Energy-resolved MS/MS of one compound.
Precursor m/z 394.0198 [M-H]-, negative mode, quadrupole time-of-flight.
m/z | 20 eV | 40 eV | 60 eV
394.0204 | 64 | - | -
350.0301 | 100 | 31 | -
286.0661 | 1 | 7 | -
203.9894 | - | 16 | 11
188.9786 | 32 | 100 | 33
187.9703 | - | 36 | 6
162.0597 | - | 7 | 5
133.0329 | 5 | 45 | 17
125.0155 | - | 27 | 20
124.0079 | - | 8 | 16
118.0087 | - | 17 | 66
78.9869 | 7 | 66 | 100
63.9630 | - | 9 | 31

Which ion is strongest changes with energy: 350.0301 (C13H17ClNO4S2-) at the low end, 78.9869 (CH3O2S-) at the high end.
{"fragments": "350.0301 C13H17ClNO4S2-; 203.9894 C7H7ClNO2S-; 188.9786 C7H6ClO2S-; 133.0329 C5H9O2S-; 125.0155 C7H6Cl-; 78.9869 CH3O2S-; 63.9630 O2S-", "formula": "C14H18ClNO6S2", "smiles": "Cc1c(Cl)cc(S(=O)(=O)N2CCC(CS(C)(=O)=O)C2)cc1C(=O)O"}
